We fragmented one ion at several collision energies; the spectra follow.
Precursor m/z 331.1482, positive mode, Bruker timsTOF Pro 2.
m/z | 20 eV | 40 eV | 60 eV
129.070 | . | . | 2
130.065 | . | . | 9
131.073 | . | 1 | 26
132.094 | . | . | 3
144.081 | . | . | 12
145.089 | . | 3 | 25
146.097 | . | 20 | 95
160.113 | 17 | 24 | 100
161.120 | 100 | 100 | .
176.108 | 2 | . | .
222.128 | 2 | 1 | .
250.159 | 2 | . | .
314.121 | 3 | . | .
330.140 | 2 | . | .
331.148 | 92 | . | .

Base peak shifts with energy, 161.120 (C11H15N+) first, then 160.113 (C11H14N+) at the top of the ramp.
Adduct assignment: [M+H]+. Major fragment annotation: 161.120 C11H15N+, 160.113 C11H14N+, 146.097 C10H12N+, 145.089 C10H11N+, 144.081 C10H10N+, 131.073 C9H9N+. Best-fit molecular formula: C18H22N2O2S. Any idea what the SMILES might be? Cc1cc(C)c2c(c1)N(Cc1ccccc1S(N)(=O)=O)CCC2.
